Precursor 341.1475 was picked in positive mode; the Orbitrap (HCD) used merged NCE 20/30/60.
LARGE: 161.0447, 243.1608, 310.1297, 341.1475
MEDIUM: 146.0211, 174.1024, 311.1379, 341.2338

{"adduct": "[M+Na]+", "neutral_losses": "CH2O (formaldehyde) to 311.1379", "formula": "C17H22N2O4", "smiles": "c1cc(N)cc(OC)c1OCCCOc1ccc(N)cc1OC"}
